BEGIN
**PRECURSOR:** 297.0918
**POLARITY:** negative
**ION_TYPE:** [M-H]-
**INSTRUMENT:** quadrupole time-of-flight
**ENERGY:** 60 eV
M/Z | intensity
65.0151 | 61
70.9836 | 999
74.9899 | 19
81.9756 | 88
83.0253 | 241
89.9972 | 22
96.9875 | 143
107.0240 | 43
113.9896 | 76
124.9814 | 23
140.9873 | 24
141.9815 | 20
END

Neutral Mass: 298.0987
Fragments: 113.9896 C3H2N2OS-; 96.9875 C3HN2S-; 81.9756 C3NS-
Formula: C13H18N2O4S
Smiles: COC1CCCCC1OC(=O)c1csc(NC(C)=O)n1
